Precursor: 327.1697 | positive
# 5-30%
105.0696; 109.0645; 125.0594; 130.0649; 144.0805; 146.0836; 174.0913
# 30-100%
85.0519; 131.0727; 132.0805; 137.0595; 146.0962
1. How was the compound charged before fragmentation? [M+H]+
2. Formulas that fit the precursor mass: C16H26ClF3O (0.0 ppm), C19H22N2O3 (-1.9 ppm), C11H24ClFN6O2 (-2.8 ppm), C12H28ClN4O2P (-4.3 ppm), C13H27ClN2O5 (+4.8 ppm); 20 CHNOPSFCl formulas within 5 ppm
3. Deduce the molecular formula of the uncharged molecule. C19H22N2O3
4. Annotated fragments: 132.0805 C9H10N+; 131.0727 C9H9N+; 85.0519 C4H7NO+
5. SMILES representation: COc1cccc(OCC(=O)N2CCN(C)c3ccccc3C2)c1
6. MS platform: Orbitrap ID-X
7. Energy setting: 60% (normalized)
